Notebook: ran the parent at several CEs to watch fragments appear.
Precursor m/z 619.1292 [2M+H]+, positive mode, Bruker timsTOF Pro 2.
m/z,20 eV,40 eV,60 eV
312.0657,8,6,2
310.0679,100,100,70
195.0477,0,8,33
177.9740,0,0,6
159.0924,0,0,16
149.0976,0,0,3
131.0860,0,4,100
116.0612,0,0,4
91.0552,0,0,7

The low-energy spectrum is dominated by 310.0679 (C13H16N3O2S2+), the high-energy spectrum by 131.0860 (C10H11+).
1. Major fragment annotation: 310.0679 C13H16N3O2S2+, 195.0477 C10H11O2S+, 131.0860 C10H11+
2. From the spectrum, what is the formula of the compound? C13H15N3O2S2
3. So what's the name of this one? N-(5-methyl-1,3,4-thiadiazol-2-yl)-5,6,7,8-tetrahydronaphthalene-2-sulfonamide
4. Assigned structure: Cc1nnc(NS(=O)(=O)c2ccc3c(c2)CCCC3)s1
